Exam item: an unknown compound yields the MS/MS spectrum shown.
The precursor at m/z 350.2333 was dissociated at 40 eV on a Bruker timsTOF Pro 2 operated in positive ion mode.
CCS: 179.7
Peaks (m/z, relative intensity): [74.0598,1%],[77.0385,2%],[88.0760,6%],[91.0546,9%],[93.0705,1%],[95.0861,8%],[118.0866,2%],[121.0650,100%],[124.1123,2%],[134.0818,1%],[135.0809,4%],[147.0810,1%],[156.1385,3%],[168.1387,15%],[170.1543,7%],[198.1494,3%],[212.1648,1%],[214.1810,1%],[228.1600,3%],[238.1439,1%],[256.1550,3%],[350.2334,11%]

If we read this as [M+H]+, the neutral should be 350.2333 - 1.0073 = 349.2260 Da.
Of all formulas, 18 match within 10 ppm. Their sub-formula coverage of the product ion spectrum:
C20H31NO4 +2.0 ppm, 99%
C14H32N5O3P +5.0 ppm, 31%
C18H28FN5O -5.1 ppm, 91%
C16H27N7O2 +9.7 ppm, 95%
C20H31NO4 explains m/z 134.0818 as C5H12NO3+, a fragment for which C16H27N7O2 has no subformula.
Top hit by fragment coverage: C20H31NO4 [+2.0 ppm, RDBE 6]
Major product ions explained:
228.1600 C12H22NO3+, loss of C8H10O
170.1543 C10H20NO+, loss of C10H12O3
168.1387 C10H18NO+, loss of C10H14O3
156.1385 C9H18NO+, loss of C11H14O3
135.0809 C9H11O+, loss of C11H21NO3
121.0650 C8H9O+, loss of C12H23NO3
95.0861 C7H11+, loss of C13H21NO4
91.0546 C7H7+, loss of C13H25NO4; benzyl/tropylium
88.0760 C4H10NO+, loss of C16H22O3
Identified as COc1cccc(COCC(O)CN2CCOC3(CCCCC3)C2)c1 (molecular formula C20H31NO4).
